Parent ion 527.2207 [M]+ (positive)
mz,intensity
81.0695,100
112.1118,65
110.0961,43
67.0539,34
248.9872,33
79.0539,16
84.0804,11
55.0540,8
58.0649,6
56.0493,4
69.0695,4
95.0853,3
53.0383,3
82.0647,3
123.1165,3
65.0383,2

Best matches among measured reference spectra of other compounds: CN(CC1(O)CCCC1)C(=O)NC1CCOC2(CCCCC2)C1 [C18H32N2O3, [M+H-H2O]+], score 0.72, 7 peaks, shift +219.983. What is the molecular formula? C30H37Cl2N2O2+. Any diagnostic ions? 84.0804 = tetrahydropyridinium (piperidine type), 69.0695 = prenyl cation. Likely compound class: Organoheterocyclic compounds > Benzopyrans > 1-benzopyrans. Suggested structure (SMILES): CC[N+]1(CC2=CCCCCCC2)CCC(NC(=O)C2c3cc(Cl)ccc3Oc3ccc(Cl)cc32)CC1. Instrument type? Orbitrap ID-X. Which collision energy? NCE 60%.
